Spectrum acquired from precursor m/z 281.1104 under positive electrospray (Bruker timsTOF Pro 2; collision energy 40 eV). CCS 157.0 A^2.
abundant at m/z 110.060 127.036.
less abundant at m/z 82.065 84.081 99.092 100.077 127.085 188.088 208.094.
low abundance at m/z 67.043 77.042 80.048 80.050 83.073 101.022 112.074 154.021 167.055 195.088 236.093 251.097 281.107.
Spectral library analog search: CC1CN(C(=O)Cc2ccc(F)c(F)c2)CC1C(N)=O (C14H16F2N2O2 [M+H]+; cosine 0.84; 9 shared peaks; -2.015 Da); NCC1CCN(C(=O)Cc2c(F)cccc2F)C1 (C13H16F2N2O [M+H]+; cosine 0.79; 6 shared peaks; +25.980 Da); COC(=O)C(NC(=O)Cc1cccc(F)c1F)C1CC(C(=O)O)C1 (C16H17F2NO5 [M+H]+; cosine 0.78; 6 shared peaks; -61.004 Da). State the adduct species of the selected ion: [M+H-CH3OH]+. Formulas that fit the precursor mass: C15H18F2N2O3 (+2.5 ppm), C15H18F6 (-6.2 ppm), C16H25O2PS (-6.2 ppm), C12H22F2N2O3S (-8.3 ppm); 40 CHNOPSFCl formulas within 10 ppm. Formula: C15H18F2N2O3. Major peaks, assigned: 208.094 C12H12F2N+, 127.036 C7H5F2+, 110.060 C6H8NO+, 84.081 C5H10N+, 82.065 C5H8N+. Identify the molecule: 1-[2-(2,4-difluorophenyl)acetyl]-2-(methoxymethyl)pyrrolidine-2-carboxamide. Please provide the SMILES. COCC1(C(N)=O)CCCN1C(=O)Cc1ccc(F)cc1F.
